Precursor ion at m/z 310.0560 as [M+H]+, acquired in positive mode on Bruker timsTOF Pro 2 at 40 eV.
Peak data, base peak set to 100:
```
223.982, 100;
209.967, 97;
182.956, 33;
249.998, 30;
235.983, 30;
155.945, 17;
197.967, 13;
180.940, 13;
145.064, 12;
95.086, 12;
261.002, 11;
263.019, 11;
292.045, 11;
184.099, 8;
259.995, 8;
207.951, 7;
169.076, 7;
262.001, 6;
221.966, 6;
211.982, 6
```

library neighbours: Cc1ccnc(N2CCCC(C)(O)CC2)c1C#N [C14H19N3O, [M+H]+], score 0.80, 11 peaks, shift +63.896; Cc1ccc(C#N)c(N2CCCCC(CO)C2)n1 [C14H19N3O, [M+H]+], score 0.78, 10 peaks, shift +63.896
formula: C13H16BrN3O
precursor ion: C13H17BrN3O+
fragments: 249.998 C10H9BrN3+; 235.983 C9H7BrN3+; 223.982 C8H7BrN3+; 209.967 C7H5BrN3+; 182.956 C6H4BrN2+
smiles: CC1CC(CO)CN(c2ncc(Br)cc2C#N)C1
